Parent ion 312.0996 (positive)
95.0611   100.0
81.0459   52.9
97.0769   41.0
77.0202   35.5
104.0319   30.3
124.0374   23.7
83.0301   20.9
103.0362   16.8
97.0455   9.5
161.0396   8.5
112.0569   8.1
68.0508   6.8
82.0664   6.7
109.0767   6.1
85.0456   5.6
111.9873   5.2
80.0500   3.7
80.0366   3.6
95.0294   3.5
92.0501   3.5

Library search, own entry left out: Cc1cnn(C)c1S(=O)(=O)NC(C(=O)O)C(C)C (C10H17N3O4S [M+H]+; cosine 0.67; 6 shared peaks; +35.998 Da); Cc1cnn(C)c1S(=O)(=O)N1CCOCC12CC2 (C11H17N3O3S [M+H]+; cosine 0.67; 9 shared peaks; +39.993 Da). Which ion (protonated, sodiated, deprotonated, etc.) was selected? [M+H]+. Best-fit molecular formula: C11H16F3N3O2S. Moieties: sulfonamide; pyrazole; trifluoromethyl. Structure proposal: C1(C)(CC(F)(F)F)CN(S(=O)(=O)c2c(C)cnn2C)C1. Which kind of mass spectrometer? Bruker timsTOF Pro 2. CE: 60 eV. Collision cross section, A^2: 162.1.
